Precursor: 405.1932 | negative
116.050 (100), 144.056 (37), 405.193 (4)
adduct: [M-H]-
neutral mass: 406.2005
candidate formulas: C23H26N4O3 (0.0 ppm), C13H24F2N10O3 (+0.9 ppm), C16H31FN6OS2 (+4.9 ppm); 49 CHNOPSFCl formulas within 5 ppm
formula: C23H26N4O3
rdbe: 13
smiles: O(CC)C(=O)C1=C(C)NC2=C(C(=O)CC(C)(C)C2)C1c1cn(-c2ccccc2)nn1
instrument: Orbitrap ID-X
collision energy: stepped or merged NCE 15/20/60
